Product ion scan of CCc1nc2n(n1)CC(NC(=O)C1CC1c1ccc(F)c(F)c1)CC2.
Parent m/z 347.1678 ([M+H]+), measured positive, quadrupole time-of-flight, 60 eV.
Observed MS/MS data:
ions <- data.frame(m_z = c(78.0343, 95.0610, 98.0719, 111.0797, 124.0877, 127.0364, 133.0462, 135.0803, 143.0301, 148.0881, 150.1036, 151.0364, 153.0521, 163.0364, 180.0395, 181.0465, 191.0424),
  int = c(10, 7, 7, 22, 21, 53, 100, 16, 16, 9, 60, 30, 51, 93, 6, 12, 12),
  ion = c("C5H4N+", NA, "C4H8N3+", "C7H11O+", NA, "C7H5F2+", NA, NA, NA, NA, NA, "C9H5F2+", "C9H7F2+", "C10H5F2+", NA, "C10H7F2O+", NA))
CCS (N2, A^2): 189.4
